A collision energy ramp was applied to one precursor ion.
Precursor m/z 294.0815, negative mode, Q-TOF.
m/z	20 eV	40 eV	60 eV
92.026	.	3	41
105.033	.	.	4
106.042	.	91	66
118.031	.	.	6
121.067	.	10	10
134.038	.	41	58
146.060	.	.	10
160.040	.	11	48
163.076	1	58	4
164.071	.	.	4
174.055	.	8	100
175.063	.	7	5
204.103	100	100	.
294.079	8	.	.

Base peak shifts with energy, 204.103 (C12H14NO2-) first, then 174.055 (C10H8NO2-) at the top of the ramp.
Q: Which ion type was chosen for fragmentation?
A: [M-H]-
Q: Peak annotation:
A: 204.103 C12H14NO2-, 174.055 C10H8NO2-, 160.040 C9H6NO2-, 134.038 C8H6O2-, 121.067 C8H9O-, 106.042 C7H6O-, 92.026 C6H4O-
Q: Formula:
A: C14H17NO4S
Q: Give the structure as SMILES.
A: CCOc1ccc(C(=O)NC2(C(=O)O)CCSC2)cc1
